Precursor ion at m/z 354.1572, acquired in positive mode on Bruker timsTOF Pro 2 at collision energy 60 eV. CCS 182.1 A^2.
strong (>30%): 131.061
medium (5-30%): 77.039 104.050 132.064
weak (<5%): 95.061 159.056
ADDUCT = [M+H]+
NEUTRAL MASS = 353.1488
FORMULA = C18H19N5O3
PRECURSOR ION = C18H20N5O3+
SMILES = Cn1nccc1C1OCCC1NC(=O)Cn1c(=O)cnc2ccccc21
